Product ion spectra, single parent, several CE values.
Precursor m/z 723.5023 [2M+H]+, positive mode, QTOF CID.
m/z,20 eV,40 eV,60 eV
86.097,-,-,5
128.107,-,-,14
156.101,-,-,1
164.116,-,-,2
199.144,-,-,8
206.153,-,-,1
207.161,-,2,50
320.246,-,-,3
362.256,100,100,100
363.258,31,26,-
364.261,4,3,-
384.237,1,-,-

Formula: C19H31N5O2
Smiles: CCC(C)C(NC(C)=O)C(=O)N1CCn2c(C3CCCC3)nnc2C1C
